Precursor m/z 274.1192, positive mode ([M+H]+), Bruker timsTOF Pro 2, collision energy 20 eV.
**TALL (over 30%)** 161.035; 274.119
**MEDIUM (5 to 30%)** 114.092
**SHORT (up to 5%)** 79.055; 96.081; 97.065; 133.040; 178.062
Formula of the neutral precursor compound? C14H15N3O3. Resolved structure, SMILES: n1[nH]c(C(=O)N2CC3C(CO)C3C2)cc1-c1ccoc1.
